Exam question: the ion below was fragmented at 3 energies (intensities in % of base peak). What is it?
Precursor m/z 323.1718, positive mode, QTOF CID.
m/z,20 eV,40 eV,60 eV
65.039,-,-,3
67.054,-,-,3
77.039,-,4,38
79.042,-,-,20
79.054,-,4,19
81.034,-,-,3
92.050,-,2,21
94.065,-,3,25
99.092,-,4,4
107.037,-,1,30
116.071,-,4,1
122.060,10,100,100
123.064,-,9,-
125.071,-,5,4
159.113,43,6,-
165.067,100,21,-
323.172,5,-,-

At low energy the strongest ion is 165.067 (C8H9N2O2+), but at high energy 122.060 (C7H8NO+) outgrows it.
1. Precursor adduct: [M+H]+
2. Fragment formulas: 165.067 C8H9N2O2+; 159.113 C7H15N2O2+; 122.060 C7H8NO+; 94.065 C6H8N+; 92.050 C6H6N+; 79.042 C5H5N+; 77.039 C6H5+
3. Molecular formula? C15H22N4O4
4. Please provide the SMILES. COCC(=O)N1CCN(C(=O)NCc2cccc(OC)n2)CC1
